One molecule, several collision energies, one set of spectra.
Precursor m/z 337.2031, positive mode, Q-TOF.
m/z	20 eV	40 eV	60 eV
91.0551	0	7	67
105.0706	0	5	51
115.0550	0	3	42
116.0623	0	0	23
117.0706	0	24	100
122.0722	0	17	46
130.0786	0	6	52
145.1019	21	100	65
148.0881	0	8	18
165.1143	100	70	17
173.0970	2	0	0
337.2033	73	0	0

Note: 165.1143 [C8H13N4+] is the top peak at low CE, replaced by 117.0706 [C9H9+] once the energy is high.
{"adduct": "[M+H]+", "fragments": "165.1143 C8H13N4+; 148.0881 C8H10N3+; 145.1019 C11H13+; 130.0786 C10H10+; 122.0722 C6H8N3+; 117.0706 C9H9+; 116.0623 C9H8+; 115.0550 C9H7+", "formula": "C20H24N4O", "smiles": "O=C(C1CCc2ccccc2CC1)N1CCN(c2cccnn2)CC1"}
